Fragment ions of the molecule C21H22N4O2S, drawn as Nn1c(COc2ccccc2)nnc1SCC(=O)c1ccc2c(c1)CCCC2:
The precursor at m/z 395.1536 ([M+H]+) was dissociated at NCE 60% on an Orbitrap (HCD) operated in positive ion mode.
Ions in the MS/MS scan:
128.0620	226	C10H8+
129.0697	614	C10H9+
131.0385	999	C3H7N4S+
143.0855	265	C11H11+
144.0933	369	C11H12+
145.1011	453	C11H13+
159.0804	584	C11H11O+
174.1041	387	C12H14O+
